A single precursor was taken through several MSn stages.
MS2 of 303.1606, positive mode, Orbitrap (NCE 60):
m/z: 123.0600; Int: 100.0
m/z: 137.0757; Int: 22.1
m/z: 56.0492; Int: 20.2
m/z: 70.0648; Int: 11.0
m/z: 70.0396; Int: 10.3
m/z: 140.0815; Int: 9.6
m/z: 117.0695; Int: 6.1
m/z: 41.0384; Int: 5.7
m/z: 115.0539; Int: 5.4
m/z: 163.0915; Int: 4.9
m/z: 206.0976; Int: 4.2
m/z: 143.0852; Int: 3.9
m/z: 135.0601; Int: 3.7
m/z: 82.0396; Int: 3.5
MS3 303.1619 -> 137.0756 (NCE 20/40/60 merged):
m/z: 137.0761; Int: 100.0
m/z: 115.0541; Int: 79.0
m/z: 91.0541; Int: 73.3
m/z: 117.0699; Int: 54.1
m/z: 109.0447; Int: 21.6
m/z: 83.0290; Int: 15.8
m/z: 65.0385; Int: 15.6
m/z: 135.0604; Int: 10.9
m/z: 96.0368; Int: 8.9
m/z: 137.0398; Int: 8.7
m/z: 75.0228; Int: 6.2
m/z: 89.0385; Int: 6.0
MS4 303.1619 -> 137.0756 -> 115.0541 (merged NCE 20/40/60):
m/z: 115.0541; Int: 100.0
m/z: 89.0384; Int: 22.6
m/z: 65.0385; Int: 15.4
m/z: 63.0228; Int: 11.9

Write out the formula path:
C16H20FN4O+ -(C7H10N4O)-> C9H10F+ -(FH3)-> C9H7+
How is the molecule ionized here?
[M+H]+
MolecularFormula:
C16H19FN4O
Structure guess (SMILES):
c1(CCC(=O)N2CC(Cn3ccnn3)C2)ccc(F)c(C)c1
